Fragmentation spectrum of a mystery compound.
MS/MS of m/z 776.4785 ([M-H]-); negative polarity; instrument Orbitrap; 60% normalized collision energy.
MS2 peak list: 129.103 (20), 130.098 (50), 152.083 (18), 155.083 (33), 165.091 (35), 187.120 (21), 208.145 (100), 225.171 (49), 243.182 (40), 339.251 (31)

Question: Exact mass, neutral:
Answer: 777.4861
Question: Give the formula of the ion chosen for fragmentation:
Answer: C36H62N11O8-
Question: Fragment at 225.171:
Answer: C11H21N4O-
Question: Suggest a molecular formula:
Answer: C36H63N11O8
Question: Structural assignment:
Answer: CCC(C)C(NC(=O)C(CC(C)C)NC(=O)c1ccco1)C(=O)NCC(=O)NC(CCCN=C(N)N)C(=O)NC(CC(C)C)C(=O)NC(CCCN)C(N)=O
Question: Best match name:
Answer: 2-furoyl-LIGRLO-amide
